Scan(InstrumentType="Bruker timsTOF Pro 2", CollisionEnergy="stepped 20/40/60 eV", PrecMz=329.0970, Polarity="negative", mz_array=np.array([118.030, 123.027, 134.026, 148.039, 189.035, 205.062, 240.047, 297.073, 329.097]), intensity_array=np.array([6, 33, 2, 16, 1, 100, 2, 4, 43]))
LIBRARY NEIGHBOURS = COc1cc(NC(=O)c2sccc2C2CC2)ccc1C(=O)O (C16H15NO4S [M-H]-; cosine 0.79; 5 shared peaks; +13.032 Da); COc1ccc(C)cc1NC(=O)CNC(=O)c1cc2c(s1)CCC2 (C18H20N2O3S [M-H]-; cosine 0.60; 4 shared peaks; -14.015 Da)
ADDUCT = [M-H]-
CANDIDATE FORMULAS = C17H18N2O3S (+1.4 ppm), C16H21Cl2FN2 (-7.0 ppm), C10H18F3N4O3P (-7.8 ppm), C14H20Cl2N4O (+8.7 ppm); 72 CHNOPSFCl formulas within 10 ppm
FORMULA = C17H18N2O3S
PRECURSOR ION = C17H17N2O3S-
GROUPS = amide, methoxy, benzene ring, thiophene
SMILES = CNC(=O)c1ccc(OC)c(NC(=O)c2sccc2C2CC2)c1
